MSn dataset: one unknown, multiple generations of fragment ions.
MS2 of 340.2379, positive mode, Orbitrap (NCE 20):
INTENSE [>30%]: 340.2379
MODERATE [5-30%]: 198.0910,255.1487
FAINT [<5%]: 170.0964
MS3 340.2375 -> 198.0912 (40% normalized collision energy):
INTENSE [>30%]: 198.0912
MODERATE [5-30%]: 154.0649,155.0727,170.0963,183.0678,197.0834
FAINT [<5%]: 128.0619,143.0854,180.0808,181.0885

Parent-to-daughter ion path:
C21H30N3O+ -(C8H18N2)-> C13H12NO+
1. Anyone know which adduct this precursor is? [M+H]+
2. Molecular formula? C21H29N3O
3. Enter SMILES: Cc1ccc(-n2cccc2CC(=O)NCCCN2CCCCC2)cc1
4. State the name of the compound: 2-[1-(4-METHYLPHENYL)-1H-PYRROL-2-YL]-N-[3-(PIPERIDIN-1-YL)PROPYL]ACETAMIDE
